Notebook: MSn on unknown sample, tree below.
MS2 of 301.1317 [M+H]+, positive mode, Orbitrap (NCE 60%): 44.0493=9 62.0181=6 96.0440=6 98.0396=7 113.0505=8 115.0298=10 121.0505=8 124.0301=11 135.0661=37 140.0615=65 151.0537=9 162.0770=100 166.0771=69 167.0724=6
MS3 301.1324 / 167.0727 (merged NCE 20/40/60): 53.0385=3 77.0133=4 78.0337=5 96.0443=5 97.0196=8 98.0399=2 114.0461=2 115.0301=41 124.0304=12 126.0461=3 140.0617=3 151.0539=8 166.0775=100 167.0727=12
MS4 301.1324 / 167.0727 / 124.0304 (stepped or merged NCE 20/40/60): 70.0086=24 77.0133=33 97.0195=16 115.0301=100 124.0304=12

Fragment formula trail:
C13H14FN8+, minus C6H6N4 gives C7H8FN4+, minus C2H5N gives C5H3FN3+
Molecular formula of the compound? C13H13FN8. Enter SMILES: Fc1cnc(N2CCN(c3ncnc4nc[nH]c34)CC2)nc1.
